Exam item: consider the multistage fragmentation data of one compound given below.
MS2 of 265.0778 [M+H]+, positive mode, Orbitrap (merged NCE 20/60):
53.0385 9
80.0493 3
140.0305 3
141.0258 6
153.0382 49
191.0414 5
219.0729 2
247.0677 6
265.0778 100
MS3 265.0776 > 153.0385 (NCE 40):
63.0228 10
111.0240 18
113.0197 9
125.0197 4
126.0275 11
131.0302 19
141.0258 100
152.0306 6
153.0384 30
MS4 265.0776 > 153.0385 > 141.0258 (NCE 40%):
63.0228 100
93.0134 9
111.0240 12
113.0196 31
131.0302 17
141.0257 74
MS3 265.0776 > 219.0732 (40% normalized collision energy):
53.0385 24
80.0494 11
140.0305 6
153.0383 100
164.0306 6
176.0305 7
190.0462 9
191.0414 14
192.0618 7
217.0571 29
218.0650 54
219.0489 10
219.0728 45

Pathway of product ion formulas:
C13H11F2N2O2+ -(CH2O2)-> C12H9F2N2+
Assigned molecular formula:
C13H10F2N2O2
Structural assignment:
O=C(O)c1nn(-c2ccc(F)c(F)c2)c2c1CCC2
